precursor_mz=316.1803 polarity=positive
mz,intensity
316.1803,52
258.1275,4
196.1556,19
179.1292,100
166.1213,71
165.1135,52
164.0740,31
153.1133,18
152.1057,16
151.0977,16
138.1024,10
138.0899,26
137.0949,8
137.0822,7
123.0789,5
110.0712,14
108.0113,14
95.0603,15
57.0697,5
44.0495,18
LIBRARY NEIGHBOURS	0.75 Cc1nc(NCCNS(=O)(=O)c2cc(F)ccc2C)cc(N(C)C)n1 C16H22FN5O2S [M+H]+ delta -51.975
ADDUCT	[M+H]+
CANDIDATE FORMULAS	C11H19F2N9 (-0.4 ppm), C13H25N5O2S (+0.4 ppm), C10H26FN5O3S (-3.2 ppm), C10H23F2N5O4 (+3.8 ppm); 10 CHNOPSFCl formulas within 5 ppm
FORMULA	C13H25N5O2S
FRAGMENTS	196.1556 C9H18N5+; 179.1292 C9H15N4+; 166.1213 C8H14N4+; 165.1135 C8H13N4+; 164.0740 C6H14NO2S+; 153.1133 C7H13N4+; 138.0899 C6H10N4+; 44.0495 C2H6N+
SMILES	c1(NCCNS(=O)(=O)CCCC)cc(NCC)nc(C)n1
INSTRUMENT	Orbitrap ID-X
COLLISION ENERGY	NCE 45
